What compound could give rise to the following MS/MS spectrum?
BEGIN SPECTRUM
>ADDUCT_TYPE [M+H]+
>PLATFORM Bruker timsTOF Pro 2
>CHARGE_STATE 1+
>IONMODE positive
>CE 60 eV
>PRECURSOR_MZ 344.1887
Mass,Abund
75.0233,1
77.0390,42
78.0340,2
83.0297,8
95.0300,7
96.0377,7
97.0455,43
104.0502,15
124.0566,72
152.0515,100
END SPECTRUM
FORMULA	C18H22FN5O
NAME	2-fluoro-N-methyl-4-(4-{1H,4H,5H,6H-pyrrolo[3,4-c]pyrazol-1-yl}piperidine-1-carbonyl)aniline
SMILES	CNc1ccc(C(=O)N2CCC(n3ncc4c3CNC4)CC2)cc1F
